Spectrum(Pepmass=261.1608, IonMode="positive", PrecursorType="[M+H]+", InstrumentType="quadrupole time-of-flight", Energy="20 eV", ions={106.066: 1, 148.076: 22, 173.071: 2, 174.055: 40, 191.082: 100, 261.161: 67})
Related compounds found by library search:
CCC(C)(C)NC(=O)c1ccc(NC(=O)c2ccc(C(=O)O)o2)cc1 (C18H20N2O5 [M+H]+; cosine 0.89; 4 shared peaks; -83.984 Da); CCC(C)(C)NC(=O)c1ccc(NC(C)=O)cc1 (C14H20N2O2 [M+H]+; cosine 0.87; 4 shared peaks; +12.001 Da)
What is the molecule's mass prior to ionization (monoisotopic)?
260.1525
Which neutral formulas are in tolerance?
C13H25O3P (-2.3 ppm), C14H25ClO2 (-3.0 ppm), C15H20N2O2 (+4.0 ppm), C10H18F2N6 (-9.9 ppm); 10 CHNOPSFCl formulas within 10 ppm
Provide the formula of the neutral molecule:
C15H20N2O2
Major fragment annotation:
191.082 C10H11N2O2+; 174.055 C10H8NO2+; 148.076 C9H10NO+
To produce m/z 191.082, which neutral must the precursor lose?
C5H10
Exam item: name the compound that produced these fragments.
2-oxo-N-(pentan-3-yl)-1,2,3,4-tetrahydroquinoline-6-carboxamide
Proposed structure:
CCC(CC)NC(=O)c1ccc2c(c1)CCC(=O)N2
